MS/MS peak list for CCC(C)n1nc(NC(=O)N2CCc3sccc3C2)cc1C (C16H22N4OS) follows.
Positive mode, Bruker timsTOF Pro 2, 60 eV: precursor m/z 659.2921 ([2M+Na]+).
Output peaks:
341.141|100
202.097|26
162.035|3
CCS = 256.8
